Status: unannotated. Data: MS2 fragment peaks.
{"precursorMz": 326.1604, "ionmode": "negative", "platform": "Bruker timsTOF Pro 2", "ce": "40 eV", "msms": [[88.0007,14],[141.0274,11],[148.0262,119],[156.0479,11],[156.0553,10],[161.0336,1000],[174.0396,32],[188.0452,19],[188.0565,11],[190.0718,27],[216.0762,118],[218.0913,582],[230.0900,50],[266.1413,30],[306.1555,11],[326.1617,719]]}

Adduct [M-H]- -> M = 326.1604 + 1.0073 = 327.1677 Da
Mass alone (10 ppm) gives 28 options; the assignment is C15H20F3N5, error +1.8 ppm, RDBE 7.
Given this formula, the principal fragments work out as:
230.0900 C10H11F3N3-, loss of C5H8N2
218.0913 C9H11F3N3-, loss of C6H8N2
216.0762 C9H9F3N3-, loss of C6H10N2
161.0336 C6H4F3N2-, loss of C9H15N3
148.0262 C5H3F3N2-, loss of C10H16N3
Parts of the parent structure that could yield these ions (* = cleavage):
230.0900 *CN1CCCC(c2ncc(C(F)(F)F)[nH]2)C1
218.0913 *N1CCCC(c2ncc(C(F)(F)F)[nH]2)C1
216.0762 *N1CCCC(c2ncc(C(F)(F)F)[nH]2)C1
148.0262 *C(*)c1ncc(C(F)(F)F)[nH]1
Pretty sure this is 1-[(1-ethyl-1H-pyrazol-4-yl)methyl]-3-[5-(trifluoromethyl)-1H-imidazol-2-yl]piperidine, C15H20F3N5, SMILES CCn1cc(CN2CCCC(c3ncc(C(F)(F)F)[nH]3)C2)cn1.
